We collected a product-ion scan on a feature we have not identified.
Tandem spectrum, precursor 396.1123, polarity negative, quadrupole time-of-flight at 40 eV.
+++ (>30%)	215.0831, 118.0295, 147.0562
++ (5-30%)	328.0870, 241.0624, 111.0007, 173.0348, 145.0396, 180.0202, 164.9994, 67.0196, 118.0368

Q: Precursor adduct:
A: [M-H]-
Q: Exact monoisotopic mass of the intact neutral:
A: 397.1193
Q: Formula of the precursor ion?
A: C21H19ClN3O3-
Q: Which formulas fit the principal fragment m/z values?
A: 173.0348 C9H5N2O2-; 147.0562 C8H7N2O-; 145.0396 C8H5N2O-; 118.0295 C7H4NO-; 111.0007 C6H4Cl-; 67.0196 C4H3O-
Q: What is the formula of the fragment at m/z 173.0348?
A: C9H5N2O2-
Q: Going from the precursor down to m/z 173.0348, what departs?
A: C12H14ClNO
Q: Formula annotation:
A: C21H20ClN3O3
Q: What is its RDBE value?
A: 13
Q: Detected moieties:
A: amide; urea; benzene ring; furan; aryl chloride
Q: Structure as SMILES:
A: CC(NC(=O)NCc1cccc(NC(=O)c2ccco2)c1)c1ccc(Cl)cc1
